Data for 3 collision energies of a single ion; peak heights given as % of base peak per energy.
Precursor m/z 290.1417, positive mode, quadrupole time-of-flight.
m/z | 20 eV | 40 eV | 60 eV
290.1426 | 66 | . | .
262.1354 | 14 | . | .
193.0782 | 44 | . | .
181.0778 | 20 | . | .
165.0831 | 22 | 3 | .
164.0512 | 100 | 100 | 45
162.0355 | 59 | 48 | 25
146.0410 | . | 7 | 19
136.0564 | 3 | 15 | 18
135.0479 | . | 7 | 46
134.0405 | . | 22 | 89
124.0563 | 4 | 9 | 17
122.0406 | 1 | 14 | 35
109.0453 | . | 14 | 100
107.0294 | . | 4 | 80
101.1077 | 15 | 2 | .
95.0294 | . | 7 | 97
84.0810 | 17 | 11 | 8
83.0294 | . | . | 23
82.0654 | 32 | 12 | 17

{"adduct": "[M+H]+", "fragments": "109.0453 C7H6F+; 101.1077 C5H13N2+; 95.0294 C6H4F+; 84.0810 C5H10N+; 82.0654 C5H8N+", "formula": "C14H16FN5O", "smiles": "NCC1CCN(C(=O)c2cn(-c3ccc(F)cc3)nn2)C1"}
